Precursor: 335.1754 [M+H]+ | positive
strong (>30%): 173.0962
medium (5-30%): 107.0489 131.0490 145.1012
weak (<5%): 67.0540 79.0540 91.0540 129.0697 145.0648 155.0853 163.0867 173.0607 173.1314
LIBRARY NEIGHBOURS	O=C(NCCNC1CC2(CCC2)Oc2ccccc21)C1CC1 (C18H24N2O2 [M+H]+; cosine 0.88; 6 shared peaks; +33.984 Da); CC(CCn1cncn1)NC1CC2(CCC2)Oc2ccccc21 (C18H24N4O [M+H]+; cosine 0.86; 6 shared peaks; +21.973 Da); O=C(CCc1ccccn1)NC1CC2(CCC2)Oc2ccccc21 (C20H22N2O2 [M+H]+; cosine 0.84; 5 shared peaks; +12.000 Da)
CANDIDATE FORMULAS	C21H22N2O2 (0.0 ppm), C18H26ClF3 (+1.8 ppm), C14H22N8S (-2.1 ppm); 20 CHNOPSFCl formulas within 5 ppm
FORMULA	C21H22N2O2
PRECURSOR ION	C21H23N2O2+
FRAGMENTS	173.0962 C12H13O+, 145.1012 C11H13+, 131.0490 C9H7O+, 107.0489 C7H7O+, 91.0540 C7H7+
GROUPS	secondary amine; nitrile; benzene ring
SMILES	N#Cc1ccc(OCCNC2CC3(CCC3)Oc3ccccc32)cc1
INSTRUMENT	Orbitrap ID-X
COLLISION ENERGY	NCE 20%
